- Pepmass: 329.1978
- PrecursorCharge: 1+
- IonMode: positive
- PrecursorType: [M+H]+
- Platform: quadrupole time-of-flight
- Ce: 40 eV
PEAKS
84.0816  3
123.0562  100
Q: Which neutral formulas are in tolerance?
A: C13H27F3N4S (-1.0 ppm), C18H24N4O2 (+1.8 ppm), C15H30F2O3S (+6.6 ppm), C13H30FN2O4P (-6.7 ppm), C14H30ClFN2O3 (-7.2 ppm); 29 CHNOPSFCl formulas within 10 ppm
Q: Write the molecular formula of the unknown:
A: C18H24N4O2
Q: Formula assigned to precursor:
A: C18H25N4O2+
Q: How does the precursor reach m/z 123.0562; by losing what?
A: C12H18N2O
Q: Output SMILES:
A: c1ccc(NC2CCN(C(=O)c3n[nH]c(C)c3C)CC2)cc1OC
